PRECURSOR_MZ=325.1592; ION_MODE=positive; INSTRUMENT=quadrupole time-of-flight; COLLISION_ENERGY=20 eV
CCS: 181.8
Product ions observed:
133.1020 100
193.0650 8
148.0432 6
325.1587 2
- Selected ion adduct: [M+H]+
- Possible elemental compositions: C16H24N2O3S (+3.6 ppm), C10H25N6O2PS (+6.8 ppm), C9H21FN8O2S (+8.3 ppm), C17H25O4P (+8.9 ppm); 39 CHNOPSFCl formulas within 10 ppm
- MolecularFormula: C16H24N2O3S
- Which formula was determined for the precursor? C16H25N2O3S+
- Assign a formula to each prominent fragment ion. 148.0432 C5H10NO2S+, 133.1020 C10H13+
- Structure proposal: Cc1cc(C)cc(C(C)NC(=O)CN2CCS(=O)(=O)CC2)c1
- What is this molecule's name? N-[1-(3,5-dimethylphenyl)ethyl]-2-(1,1-dioxo-1lambda6-thiomorpholin-4-yl)acetamide
